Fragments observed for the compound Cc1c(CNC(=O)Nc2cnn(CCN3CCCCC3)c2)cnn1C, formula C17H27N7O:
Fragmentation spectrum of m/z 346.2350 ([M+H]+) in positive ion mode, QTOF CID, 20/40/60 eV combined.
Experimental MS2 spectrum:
mz = [112.1125,346.2358,109.0764,97.0763,250.1669,221.1403,84.0809,69.0699]
intensity = [100,78,55,22,20,14,4,3]
ion = ["C7H14N+","C17H28N7O+","C6H9N2+","C5H9N2+","C12H20N5O+","C11H17N4O+","C5H10N+","C5H9+"]
CCS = 195.5
